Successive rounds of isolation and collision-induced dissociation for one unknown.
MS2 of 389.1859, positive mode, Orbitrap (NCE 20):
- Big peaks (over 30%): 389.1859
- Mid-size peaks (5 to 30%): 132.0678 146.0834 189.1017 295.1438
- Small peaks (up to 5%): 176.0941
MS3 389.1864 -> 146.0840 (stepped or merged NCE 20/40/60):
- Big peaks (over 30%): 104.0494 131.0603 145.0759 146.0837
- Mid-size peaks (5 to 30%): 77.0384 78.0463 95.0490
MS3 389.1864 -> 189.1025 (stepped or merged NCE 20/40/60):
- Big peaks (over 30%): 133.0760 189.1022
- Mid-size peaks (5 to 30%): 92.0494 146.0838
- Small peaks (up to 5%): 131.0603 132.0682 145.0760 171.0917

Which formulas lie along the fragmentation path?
C24H25N2O3+ -(C15H15O3)-> C9H10N2+
C24H25N2O3+ -(C13H12O2)-> C11H13N2O+
How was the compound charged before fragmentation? [M+H]+
Molecular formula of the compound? C24H24N2O3
Propose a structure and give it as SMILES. Cc1ccc(OCC(O)Cn2c(COc3ccccc3)nc3ccccc32)cc1
